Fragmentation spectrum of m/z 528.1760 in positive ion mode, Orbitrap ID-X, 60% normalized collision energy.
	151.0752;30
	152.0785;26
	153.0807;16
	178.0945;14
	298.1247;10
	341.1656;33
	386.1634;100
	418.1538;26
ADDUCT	[M]+
FORMULA	C29H26N3O7+
PRECURSOR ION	C29H26N3O7+
FRAGMENTS	341.1656 C23H21N2O+
SMILES	CN(C)c1ccc2c(-c3ccc(C(=O)ON4C(=O)CCC4=O)cc3C(=O)O)c3ccc(=[N+](C)C)cc-3oc2c1
